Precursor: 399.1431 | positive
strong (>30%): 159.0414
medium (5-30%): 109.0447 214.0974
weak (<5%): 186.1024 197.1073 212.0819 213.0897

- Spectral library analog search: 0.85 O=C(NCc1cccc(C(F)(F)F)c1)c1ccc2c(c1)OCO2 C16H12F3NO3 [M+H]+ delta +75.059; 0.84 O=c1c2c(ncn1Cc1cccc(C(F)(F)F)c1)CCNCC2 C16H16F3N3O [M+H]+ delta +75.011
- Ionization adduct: [M+H]+
- Formulas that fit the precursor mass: C21H17F3N4O (+0.9 ppm), C15H27O10P (+4.1 ppm), C19H23FO8 (-4.7 ppm); 83 CHNOPSFCl formulas within 5 ppm
- Which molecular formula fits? C21H17F3N4O
- Substructures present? benzene ring, pyrazole, pyrimidine, trifluoromethyl
- Structure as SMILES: Cc1ccc(-n2ncc3c(=O)n(Cc4cccc(C(F)(F)F)c4)cnc32)c(C)c1
- MS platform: Orbitrap ID-X
- Collision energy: NCE 60
